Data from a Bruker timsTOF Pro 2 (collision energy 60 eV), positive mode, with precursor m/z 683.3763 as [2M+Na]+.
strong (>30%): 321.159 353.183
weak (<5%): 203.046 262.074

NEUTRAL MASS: 330.1943
FORMULA: C19H26N2O3
FRAGMENTS: 353.183 C19H26N2NaO3+
SMILES: c1ccc(C(=O)NCC(C)(OC)C2CC2)cc1NC(=O)C1CC1C
